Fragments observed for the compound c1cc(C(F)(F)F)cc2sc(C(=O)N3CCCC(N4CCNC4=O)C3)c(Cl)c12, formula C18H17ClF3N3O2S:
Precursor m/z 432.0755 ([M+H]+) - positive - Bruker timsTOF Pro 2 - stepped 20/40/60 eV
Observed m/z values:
432.076/0.62 <C18H18ClF3N3O2S+>
346.029/0.12 <C15H12ClF3NOS+>
262.954/1.00 <C10H3ClF3OS+>
234.960/0.17 <C9H3ClF3S+>
196.109/0.10 <C9H14N3O2+>
152.119/0.03
99.056/0.02 <C4H7N2O+>
Collision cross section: 193.0
